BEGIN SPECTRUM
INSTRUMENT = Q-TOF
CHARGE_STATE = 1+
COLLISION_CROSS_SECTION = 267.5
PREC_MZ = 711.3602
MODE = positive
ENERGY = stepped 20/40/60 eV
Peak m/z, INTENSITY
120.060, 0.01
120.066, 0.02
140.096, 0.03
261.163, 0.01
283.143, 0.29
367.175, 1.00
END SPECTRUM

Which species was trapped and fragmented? [2M+Na]+. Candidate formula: C18H24N4O3. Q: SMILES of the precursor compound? Cc1noc(C2CN(C(=O)COc3c(C)cccc3C)CCN2C)n1.
